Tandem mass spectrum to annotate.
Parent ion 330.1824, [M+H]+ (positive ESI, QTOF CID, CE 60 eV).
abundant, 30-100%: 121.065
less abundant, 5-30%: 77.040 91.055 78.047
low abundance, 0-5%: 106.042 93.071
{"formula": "C18H23N3O3", "smiles": "COc1ccc(Cn2ccc(NC(=O)C3(O)CCCCC3)n2)cc1"}
